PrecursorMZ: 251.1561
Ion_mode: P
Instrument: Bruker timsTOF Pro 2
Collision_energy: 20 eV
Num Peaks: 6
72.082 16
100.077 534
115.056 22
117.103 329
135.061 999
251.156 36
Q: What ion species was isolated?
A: [M+H]+
Q: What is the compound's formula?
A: C14H19FN2O
Q: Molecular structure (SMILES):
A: CC(C)(CNC1CCc2ccc(F)cc21)C(N)=O
Q: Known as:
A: 3-[(6-fluoro-2,3-dihydro-1H-inden-1-yl)amino]-2,2-dimethylpropanamide
